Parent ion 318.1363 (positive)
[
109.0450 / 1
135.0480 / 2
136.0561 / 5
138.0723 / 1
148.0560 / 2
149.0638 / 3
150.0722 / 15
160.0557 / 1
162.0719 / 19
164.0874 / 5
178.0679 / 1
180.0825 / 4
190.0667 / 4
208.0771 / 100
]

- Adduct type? [M+H]+
- Anyone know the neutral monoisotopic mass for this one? 317.1288
- Possible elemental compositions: C15H16FN5O2 (+0.7 ppm), C11H21F2NO7 (+1.3 ppm), C9H22Cl2FN7 (-2.4 ppm), C14H21ClFN3O2 (-5.1 ppm); 40 CHNOPSFCl formulas within 10 ppm
- what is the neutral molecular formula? C15H16FN5O2
- For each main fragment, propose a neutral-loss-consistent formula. 208.0771 C11H11FNO2+; 164.0874 C10H11FN+; 162.0719 C10H9FN+; 150.0722 C9H9FN+; 136.0561 C8H7FN+
- Best-matching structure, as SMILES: O=C(O)C1Cc2cc(F)ccc2N(Cc2nnnn2C2CC2)C1
- Instrument: Bruker timsTOF Pro 2
- Which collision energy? 40 eV
- CCS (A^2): 168.4
